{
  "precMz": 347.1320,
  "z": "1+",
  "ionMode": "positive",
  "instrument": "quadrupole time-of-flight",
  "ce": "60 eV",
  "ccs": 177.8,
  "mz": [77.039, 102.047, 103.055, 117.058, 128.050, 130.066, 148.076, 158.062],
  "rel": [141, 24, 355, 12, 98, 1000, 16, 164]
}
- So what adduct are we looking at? [M+H]+
- Can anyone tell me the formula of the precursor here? C17H17F2N4O2+
- What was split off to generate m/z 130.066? C8H9F2N3O2
- Composition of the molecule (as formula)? C17H16F2N4O2
- Please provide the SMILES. Cn1ccc2c(C(=O)NC3(c4noc(C(F)F)n4)CCC3)cccc21
- Name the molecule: N-{1-[5-(difluoromethyl)-1,2,4-oxadiazol-3-yl]cyclobutyl}-1-methyl-1H-indole-4-carboxamide
